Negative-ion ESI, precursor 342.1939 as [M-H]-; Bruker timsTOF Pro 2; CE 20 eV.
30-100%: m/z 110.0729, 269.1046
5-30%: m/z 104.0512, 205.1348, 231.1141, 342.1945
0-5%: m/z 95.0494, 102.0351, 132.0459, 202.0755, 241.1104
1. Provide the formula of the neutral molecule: C18H25N5O2
2. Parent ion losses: C4H11N (diethylamine) to 269.1046
3. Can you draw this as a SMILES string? CCN(CC)C(=O)C(NC(=O)Nc1cc(C)nn1C)c1ccccc1
